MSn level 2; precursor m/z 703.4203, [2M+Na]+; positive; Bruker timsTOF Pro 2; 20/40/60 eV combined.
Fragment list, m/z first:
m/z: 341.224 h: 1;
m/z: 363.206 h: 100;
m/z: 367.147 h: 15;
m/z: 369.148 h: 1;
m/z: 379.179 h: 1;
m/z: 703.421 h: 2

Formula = C21H28N2O2
